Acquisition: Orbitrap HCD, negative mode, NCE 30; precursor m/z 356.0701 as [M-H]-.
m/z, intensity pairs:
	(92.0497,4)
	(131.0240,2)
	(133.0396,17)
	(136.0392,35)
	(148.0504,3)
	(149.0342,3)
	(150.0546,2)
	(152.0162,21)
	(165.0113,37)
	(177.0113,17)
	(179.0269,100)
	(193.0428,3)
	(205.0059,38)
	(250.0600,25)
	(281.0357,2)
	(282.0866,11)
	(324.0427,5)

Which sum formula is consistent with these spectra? C17H15N3O4S. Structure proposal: N#Cc1c(C)cc(=O)[nH]c1SCC(=O)Nc1ccccc1C(=O)OC.
